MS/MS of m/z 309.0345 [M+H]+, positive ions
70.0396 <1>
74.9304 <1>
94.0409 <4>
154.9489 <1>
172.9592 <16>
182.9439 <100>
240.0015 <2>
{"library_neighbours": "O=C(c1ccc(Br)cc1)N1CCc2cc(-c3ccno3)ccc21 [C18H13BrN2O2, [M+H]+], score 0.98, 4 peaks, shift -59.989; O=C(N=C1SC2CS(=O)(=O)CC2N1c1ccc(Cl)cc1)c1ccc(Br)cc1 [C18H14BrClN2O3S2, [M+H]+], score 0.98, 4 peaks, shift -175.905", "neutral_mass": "308.0273", "formula": "C12H13BrN4O", "fragments": "182.9439 C7H4BrO+", "smiles": "CC(CNC(=O)c1cccc(Br)c1)n1cncn1", "instrument": "Orbitrap ID-X", "collision_energy": "NCE 60%"}
